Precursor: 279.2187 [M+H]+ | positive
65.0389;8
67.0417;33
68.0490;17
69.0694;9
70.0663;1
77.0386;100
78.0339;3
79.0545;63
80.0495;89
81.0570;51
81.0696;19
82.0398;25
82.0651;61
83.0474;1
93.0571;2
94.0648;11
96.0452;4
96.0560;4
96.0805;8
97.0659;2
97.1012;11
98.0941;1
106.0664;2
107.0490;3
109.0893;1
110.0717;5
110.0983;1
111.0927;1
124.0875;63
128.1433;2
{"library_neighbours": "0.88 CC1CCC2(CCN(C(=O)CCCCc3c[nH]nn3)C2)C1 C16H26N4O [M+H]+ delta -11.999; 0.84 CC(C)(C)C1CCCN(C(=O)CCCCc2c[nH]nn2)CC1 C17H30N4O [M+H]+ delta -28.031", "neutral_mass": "278.2107", "formula": "C15H26N4O", "precursor_ion": "C15H27N4O+", "fragments": "124.0875 C6H10N3+, 80.0495 C5H6N+, 79.0545 C6H7+", "rdbe": "5", "smiles": "CC1CCC(N(C)C(=O)CCCCc2c[nH]nn2)CC1", "name": "N-methyl-N-(4-methylcyclohexyl)-5-(1H-1,2,3-triazol-4-yl)pentanamide", "instrument": "Bruker timsTOF Pro 2", "collision_energy": "60 eV", "ccs": "172.4"}
